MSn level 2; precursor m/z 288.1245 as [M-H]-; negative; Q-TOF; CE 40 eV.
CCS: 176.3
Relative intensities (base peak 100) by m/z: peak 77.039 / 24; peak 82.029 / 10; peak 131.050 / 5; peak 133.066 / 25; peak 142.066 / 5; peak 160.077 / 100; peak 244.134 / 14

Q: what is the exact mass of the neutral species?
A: 289.1314
Q: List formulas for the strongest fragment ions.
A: 244.134 C15H18NO2-, 160.077 C10H10NO-, 142.066 C10H8N-, 133.066 C9H9O-, 82.029 C4H4NO-, 77.039 C6H5-
Q: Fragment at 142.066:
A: C10H8N-
Q: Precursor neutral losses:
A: CO2 (carbon dioxide) to 244.134
Q: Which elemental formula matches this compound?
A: C16H19NO4
Q: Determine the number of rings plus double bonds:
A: 8
Q: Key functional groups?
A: carboxylic acid, amide, benzene ring
Q: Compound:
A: 3-{cyclopropyl[(oxolan-3-yl)methyl]carbamoyl}benzoic acid
Q: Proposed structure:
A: O=C(O)c1cccc(C(=O)N(CC2CCOC2)C2CC2)c1
